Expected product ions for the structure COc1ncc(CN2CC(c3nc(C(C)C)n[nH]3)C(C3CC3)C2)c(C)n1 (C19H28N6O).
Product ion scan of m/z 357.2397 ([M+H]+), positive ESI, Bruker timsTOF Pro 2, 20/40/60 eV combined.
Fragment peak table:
STRONG: 137.072 [C7H9N2O+] 139.087 [C7H11N2O+] 221.177 [C12H21N4+] 357.240 [C19H29N6O+]
MEDIUM: 96.045 109.077 [C6H9N2+] 192.150 [C11H18N3+] 219.161 [C12H19N4+]
WEAK: 94.065 [C6H8N+] 96.081 [C6H10N+] 112.087 [C5H10N3+] 325.215 [C18H25N6+]
CCS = 189.6
